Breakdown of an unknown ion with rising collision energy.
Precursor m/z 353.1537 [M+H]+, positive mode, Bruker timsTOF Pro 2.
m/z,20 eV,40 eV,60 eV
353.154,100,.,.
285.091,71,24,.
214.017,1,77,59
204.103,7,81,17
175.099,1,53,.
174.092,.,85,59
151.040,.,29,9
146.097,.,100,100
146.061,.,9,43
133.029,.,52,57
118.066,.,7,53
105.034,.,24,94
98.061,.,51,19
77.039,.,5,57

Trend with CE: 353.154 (C17H25N2O4S+) dominant early, 146.097 (C10H12N+) dominant late.
fragments: 285.091 C12H17N2O4S+, 214.017 C8H8NO4S+, 204.103 C12H14NO2+, 175.099 C11H13NO+, 174.092 C11H12NO+, 146.097 C10H12N+, 146.061 C9H8NO+, 133.029 C8H5O2+
formula: C17H24N2O4S
smiles: c1cc(C(=O)N2CCCC2)cc(S(=O)(=O)NC2CCCC2)c1OC
